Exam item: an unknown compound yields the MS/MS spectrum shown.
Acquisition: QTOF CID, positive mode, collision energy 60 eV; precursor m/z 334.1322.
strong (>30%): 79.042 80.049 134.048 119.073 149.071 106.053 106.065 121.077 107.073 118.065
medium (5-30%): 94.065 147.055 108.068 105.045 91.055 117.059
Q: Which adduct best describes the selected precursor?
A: [M+H]+
Q: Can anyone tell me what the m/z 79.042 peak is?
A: C5H5N+
Q: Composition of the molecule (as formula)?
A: C17H20ClN3O2
Q: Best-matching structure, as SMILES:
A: COC(CNC(=O)NC(C)c1ccncc1)c1ccc(Cl)cc1
